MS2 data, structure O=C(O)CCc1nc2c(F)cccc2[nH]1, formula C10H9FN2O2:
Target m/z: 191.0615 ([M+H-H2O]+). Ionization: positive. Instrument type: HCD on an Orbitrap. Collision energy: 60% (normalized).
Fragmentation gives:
m/z: 55.0175; Int: 0.10 | m/z: 83.0287; Int: 0.41 | m/z: 110.0396; Int: 0.42 | m/z: 116.0491; Int: 0.10 | m/z: 122.0397; Int: 0.23 | m/z: 137.0506; Int: 0.13 | m/z: 149.0505; Int: 1.00 | m/z: 163.0663; Int: 0.25
